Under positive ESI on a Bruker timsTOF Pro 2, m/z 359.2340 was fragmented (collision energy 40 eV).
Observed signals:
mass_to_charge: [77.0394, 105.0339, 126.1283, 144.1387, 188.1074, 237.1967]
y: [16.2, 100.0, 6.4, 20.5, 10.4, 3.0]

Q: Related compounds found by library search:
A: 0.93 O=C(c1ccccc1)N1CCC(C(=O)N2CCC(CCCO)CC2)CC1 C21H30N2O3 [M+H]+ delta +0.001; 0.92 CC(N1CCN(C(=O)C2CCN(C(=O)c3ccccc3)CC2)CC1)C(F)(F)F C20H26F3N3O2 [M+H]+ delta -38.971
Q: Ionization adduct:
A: [M+H]+
Q: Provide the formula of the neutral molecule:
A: C21H30N2O3
Q: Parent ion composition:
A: C21H31N2O3+
Q: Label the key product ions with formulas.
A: 144.1387 C8H18NO+, 105.0339 C7H5O+, 77.0394 C6H5+
Q: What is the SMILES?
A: CCCC1(CO)CCN(C(=O)C2CCN(C(=O)c3ccccc3)CC2)C1
